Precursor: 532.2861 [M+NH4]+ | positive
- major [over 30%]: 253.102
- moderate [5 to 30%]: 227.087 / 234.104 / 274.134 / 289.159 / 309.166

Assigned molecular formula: C33H35FO4
MS2 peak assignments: 309.166 C21H22FO+; 289.159 C21H21O+; 274.134 C20H18O+; 253.102 C17H14FO+; 227.087 C15H12FO+
Identify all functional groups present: carboxylic acid; methoxy; benzene ring; aryl fluoride
Predicted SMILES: OC(=O)CC(c1cccc(OCc2ccc(-c3cc(OC)ccc3F)c(C3=CCCC3(C)C)c2)c1)C1CC1
MS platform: Orbitrap ID-X
Which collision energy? 60% (normalized)
